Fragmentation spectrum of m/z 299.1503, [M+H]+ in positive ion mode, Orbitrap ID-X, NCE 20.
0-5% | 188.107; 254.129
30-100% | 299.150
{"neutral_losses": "CH3NO (formamide (or NH3 + CO)) to 254.129", "formula": "C16H18N4O2", "groups": "amide; alcohol; benzene ring; piperidine; pyrimidine", "smiles": "NC(=O)C1(O)CCN(c2ccnc(-c3ccccc3)n2)CC1"}
